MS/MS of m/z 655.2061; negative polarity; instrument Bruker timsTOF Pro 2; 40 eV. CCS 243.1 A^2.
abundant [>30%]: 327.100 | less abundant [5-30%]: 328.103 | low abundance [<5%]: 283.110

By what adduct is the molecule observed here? [2M-H]-. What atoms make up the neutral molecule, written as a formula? C17H16N2O5. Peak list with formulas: 327.100 C17H15N2O5-, 283.110 C16H15N2O3-. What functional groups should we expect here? carboxylic acid, amide, benzene ring, pyridine, morpholine. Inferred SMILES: O1CCN(C(=O)c2ccc(Oc3cccnc3)cc2)CC1C(=O)O.
